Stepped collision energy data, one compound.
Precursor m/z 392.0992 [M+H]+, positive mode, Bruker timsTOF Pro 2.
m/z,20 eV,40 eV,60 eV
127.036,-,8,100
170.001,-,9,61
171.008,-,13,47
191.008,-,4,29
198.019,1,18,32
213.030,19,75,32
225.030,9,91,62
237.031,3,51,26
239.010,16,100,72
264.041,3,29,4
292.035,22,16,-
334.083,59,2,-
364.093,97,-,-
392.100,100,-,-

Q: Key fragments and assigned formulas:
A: 239.010 C10H5F2N2OS+, 213.030 C9H7F2N2S+, 198.019 C9H6F2NS+
Q: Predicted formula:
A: C17H15F2N5O2S
Q: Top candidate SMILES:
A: CC1(Cn2cc(C(=O)Nc3nc(-c4cc(F)ccc4F)cs3)nn2)COC1
Q: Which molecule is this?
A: N-[4-(2,5-difluorophenyl)-1,3-thiazol-2-yl]-1-[(3-methyloxetan-3-yl)methyl]-1H-1,2,3-triazole-4-carboxamide
